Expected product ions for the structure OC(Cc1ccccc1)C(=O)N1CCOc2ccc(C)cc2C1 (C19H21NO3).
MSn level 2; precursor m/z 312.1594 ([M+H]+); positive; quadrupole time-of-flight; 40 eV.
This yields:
mass = [91.054,101.048,103.055,105.070,119.086,121.065,130.066,144.081,146.097,147.082,162.092,164.108,172.076,174.092,192.103]
ab = [20,11,58,23,32,66,15,11,30,38,14,27,12,100,54]
ion = ["C7H7+","C4H7NO2+","C8H7+","C8H9+","C9H11+","C8H9O+","C9H8N+","C10H10N+","C10H12N+","C10H11O+","C10H12NO+","C10H14NO+","C11H10NO+","C11H12NO+","C11H14NO2+"]
